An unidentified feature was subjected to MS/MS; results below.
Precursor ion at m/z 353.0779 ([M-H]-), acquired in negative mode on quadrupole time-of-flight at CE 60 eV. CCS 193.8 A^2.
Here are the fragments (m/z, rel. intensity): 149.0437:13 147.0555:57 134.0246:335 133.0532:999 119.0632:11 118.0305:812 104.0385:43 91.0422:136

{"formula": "C16H16F2N2O3S", "smiles": "CC(=O)Nc1ccc(S(=O)(=O)N(C)Cc2ccc(F)c(F)c2)cc1"}
